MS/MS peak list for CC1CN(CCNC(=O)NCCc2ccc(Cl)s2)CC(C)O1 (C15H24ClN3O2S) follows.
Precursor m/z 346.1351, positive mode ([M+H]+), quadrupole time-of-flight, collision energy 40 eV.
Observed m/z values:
pico 87.0555 intens. 112 | pico 99.0554 intens. 118 | pico 142.1233 intens. 459 | pico 144.9880 intens. 1000 | pico 185.1291 intens. 266 | pico 231.0358 intens. 450
